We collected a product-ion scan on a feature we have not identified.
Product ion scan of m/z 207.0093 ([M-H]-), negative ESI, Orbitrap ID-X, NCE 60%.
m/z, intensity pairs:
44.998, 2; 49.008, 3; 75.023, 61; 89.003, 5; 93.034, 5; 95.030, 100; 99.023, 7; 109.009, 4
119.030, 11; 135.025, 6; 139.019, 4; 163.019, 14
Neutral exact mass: 208.0172. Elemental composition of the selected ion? C10H4FO4-. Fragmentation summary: 163.019 C9H4FO2-, 119.030 C8H4F-, 99.023 C8H3-. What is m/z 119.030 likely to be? C8H4F-. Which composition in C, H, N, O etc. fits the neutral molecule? C10H5FO4. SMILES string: O=C(O)c1cc(=O)c2ccc(F)cc2o1.
